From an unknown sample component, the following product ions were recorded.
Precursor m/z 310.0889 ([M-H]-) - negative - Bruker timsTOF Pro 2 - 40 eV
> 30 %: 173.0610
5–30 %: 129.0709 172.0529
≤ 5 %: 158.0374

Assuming [M-H]-, subtracting the adduct gives 310.0889 + 1.0073 = 311.0962 Da for the neutral.
48 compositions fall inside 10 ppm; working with C18H14FNO3 (+1.3 ppm; RDBE 12).
Observed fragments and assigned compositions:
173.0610 C11H9O2-, loss of C7H4FNO
172.0529 C11H8O2-, loss of C7H5FNO
129.0709 C10H9-, loss of C8H4FNO3
Substructure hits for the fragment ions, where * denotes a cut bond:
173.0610 *c1cc(=O)c2ccc(C)c(C)c2o1
172.0529 *c1cc(=O)c2ccc(C)c(C)c2o1
Compound: N-(4-fluorophenyl)-7,8-dimethyl-4-oxo-4H-chromene-2-carboxamide. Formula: C18H14FNO3. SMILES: Cc1ccc2c(=O)cc(C(=O)Nc3ccc(F)cc3)oc2c1C.
